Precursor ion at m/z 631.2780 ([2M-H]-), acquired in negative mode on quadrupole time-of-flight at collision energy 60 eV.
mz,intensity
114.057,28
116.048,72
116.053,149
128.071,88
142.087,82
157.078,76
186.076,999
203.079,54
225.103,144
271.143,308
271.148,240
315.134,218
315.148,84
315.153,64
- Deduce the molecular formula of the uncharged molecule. C17H20N2O4
- Annotated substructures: carboxylic acid, amide, benzene ring, indole
- Inferred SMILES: CCOC1CC1C(=O)NC(Cc1c[nH]c2ccccc12)C(=O)O
